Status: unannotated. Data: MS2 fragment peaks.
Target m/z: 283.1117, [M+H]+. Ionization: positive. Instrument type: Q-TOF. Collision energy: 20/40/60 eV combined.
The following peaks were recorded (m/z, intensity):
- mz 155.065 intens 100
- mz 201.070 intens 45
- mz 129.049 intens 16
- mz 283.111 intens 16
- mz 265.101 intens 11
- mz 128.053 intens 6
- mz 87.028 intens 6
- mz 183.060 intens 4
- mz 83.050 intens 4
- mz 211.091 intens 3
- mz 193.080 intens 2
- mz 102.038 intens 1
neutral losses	H2O (water) to 265.101
formula	C13H18N2O3S
groups	ester, amide, thiazole
smiles	Cc1nc(NC(=O)C(C)OC(=O)C2CCC2)sc1C
